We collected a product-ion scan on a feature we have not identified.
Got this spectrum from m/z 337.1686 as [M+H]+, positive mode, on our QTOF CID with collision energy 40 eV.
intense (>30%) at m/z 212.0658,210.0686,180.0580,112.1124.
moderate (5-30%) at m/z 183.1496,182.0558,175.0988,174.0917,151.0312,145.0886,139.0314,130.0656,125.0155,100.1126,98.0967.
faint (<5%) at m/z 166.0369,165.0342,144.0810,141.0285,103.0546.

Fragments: 210.0686 C11H13ClNO+, 180.0580 C10H11ClN+, 139.0314 C8H8Cl+, 125.0155 C7H6Cl+, 112.1124 C7H14N+
Diagnostic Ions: 125.0155 = chlorobenzyl
Formula: C18H25ClN2O2
Groups: amide, tertiary amine, benzene ring, morpholine, aryl chloride
Smiles: O=C(CN1CCOC(c2ccc(Cl)cc2)C1)N1CCCCCC1
